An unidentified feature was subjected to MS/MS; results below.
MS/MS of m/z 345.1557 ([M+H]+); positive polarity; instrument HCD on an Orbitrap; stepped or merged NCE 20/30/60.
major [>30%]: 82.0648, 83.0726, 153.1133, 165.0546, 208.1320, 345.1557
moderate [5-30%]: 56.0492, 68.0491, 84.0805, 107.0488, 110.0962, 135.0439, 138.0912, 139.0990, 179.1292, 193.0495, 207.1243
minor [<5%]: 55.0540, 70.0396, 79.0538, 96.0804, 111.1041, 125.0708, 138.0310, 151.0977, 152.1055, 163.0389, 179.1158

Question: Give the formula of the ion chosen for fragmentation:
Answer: C17H21N4O4+
Question: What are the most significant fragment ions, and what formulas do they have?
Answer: 165.0546 C9H9O3+; 153.1133 C7H13N4+; 84.0805 C5H10N+; 83.0726 C5H9N+; 82.0648 C5H8N+
Question: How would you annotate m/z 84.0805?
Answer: C5H10N+
Question: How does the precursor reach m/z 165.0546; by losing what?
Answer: C8H12N4O
Question: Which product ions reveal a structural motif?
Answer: 84.0805 = tetrahydropyridinium (piperidine type)
Question: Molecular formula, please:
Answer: C17H20N4O4
Question: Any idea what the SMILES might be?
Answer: CC(Oc1ccc2c(c1)OCO2)C(=O)N1CCC(n2nccn2)CC1
